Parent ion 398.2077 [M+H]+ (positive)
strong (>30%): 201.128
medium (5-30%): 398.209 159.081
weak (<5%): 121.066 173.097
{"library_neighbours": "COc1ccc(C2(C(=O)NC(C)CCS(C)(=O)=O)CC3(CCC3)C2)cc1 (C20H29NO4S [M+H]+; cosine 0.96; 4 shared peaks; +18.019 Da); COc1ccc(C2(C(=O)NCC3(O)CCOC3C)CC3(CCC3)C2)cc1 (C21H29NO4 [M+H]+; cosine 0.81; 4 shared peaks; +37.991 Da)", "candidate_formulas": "C22H27N3O4 (+0.7 ppm), C17H27F4N3O3 (+3.9 ppm), C22H28ClN5 (-7.3 ppm), C19H28F5NO2 (-9.1 ppm); 71 CHNOPSFCl formulas within 10 ppm", "formula": "C22H27N3O4", "fragments": "201.128 C14H17O+, 159.081 C11H11O+", "smiles": "COc1ccc(C2(C(=O)N3CCOC(c4nnc(C)o4)C3)CC3(CCC3)C2)cc1", "name": "4-[2-(4-methoxyphenyl)spiro[3.3]heptane-2-carbonyl]-2-(5-methyl-1,3,4-oxadiazol-2-yl)morpholine", "instrument": "Bruker timsTOF Pro 2", "collision_energy": "20 eV", "ccs": "190.6"}
